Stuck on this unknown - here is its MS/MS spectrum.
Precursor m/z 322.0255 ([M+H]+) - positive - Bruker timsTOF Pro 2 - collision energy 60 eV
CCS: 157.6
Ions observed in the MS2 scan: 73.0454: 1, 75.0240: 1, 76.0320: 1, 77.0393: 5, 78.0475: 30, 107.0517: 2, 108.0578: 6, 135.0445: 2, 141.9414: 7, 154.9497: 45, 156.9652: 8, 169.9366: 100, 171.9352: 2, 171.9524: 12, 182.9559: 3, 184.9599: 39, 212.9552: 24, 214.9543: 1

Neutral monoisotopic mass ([M+H]+): 322.0255 - 1.0073 = 321.0182 Da
Elemental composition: C12H14BrF2NO2, +2.0 ppm, RDBE 5.
Fragment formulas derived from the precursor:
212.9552 C8H6BrO2+, loss of C4H9F2N
184.9599 C7H6BrO+, loss of C5H9F2NO
171.9524 C6H5BrO+, loss of C6H10F2NO
169.9366 C6H3BrO+, loss of C6H12F2NO
156.9652 C6H6Br+, loss of C6H9F2NO2
Give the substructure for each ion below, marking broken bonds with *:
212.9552 *C(=O)c1cc(OC)ccc1Br
184.9599 *c1cc(OC)ccc1Br
171.9524 *Oc1ccc(Br)c(*)c1
169.9366 *Oc1ccc(Br)c(*)c1
The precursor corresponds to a C12H14BrF2NO2 species with structure COc1ccc(Br)c(C(=O)NCCC(C)(F)F)c1.
